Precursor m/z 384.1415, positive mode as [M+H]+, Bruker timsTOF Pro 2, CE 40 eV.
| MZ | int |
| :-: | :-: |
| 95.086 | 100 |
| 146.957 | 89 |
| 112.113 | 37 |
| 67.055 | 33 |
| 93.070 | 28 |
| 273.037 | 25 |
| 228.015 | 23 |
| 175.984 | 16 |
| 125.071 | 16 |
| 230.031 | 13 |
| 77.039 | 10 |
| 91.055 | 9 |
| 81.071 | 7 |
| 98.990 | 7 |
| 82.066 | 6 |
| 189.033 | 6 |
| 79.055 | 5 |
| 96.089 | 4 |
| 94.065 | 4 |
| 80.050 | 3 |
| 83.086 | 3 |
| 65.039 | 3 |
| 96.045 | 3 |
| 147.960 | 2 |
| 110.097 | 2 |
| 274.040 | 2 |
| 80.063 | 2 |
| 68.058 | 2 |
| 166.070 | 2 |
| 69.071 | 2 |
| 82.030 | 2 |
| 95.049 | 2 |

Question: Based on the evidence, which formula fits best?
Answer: C17H25N3O3S2
Question: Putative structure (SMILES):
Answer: O=C(NCC1CCN(S(=O)(=O)c2cccs2)C1)N1CC(CC2CC2)C1
